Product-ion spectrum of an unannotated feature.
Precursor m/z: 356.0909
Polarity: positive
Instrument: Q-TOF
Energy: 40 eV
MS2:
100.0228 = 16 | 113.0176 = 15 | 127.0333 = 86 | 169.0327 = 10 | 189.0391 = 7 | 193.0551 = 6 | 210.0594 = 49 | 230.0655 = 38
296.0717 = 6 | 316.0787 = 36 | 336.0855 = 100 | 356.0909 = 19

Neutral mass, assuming [M+H]+: 356.0909 - 1.0073 = 355.0836 Da.
There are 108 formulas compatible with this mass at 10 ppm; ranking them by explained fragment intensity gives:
C12H19F2N3O3S2 +0.1 ppm, 100%
C10H13F4N7OS -0.6 ppm, 98%
C13H12F3N7S +2.6 ppm, 98%
C9H20F3N3O4S2 -3.1 ppm, 98%
Candidate C13H12F3N7S preferred (+2.6 ppm, RDBE 10); candidates such as C12H19F2N3O3S2 achieve the same coverage only with more heteroatom kinds.
Annotated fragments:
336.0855 C13H12F2N7S+, loss of hydrogen fluoride (FH)
316.0787 C13H11FN7S+, loss of F2H2
230.0655 C8H7F3N5+, loss of C5H6N2S
210.0594 C8H6F2N5+, loss of C5H7FN2S
169.0327 C6H3F2N4+, loss of C7H10FN3S
127.0333 C5H7N2S+, loss of C8H6F3N5
113.0176 C4H5N2S+, loss of C9H8F3N5
Answer: C13H12F3N7S, FC(F)(F)c1nnc2ccc(N3CCN(c4nccs4)CC3)nn12
